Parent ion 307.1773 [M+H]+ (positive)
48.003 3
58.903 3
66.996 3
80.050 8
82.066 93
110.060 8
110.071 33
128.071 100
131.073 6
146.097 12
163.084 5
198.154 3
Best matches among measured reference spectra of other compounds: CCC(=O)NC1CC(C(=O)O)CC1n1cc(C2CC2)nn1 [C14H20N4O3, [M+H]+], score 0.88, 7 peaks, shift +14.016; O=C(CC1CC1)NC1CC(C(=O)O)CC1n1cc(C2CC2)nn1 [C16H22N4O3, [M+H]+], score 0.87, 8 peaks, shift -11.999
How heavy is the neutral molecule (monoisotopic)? 306.1692
Chemical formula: C15H22N4O3
Proposed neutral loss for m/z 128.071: C9H13N3O
SMILES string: C(C)(C)C(=O)NC1CC(C(=O)O)CC1n1cc(C2CC2)nn1
Instrument: Bruker timsTOF Pro 2
Collision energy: 40 eV
Collision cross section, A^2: 243.4
